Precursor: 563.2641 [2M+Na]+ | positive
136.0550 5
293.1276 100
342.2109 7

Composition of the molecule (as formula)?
C16H18N2O2
Which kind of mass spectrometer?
Bruker timsTOF Pro 2
Which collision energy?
60 eV
CCS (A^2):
249.5
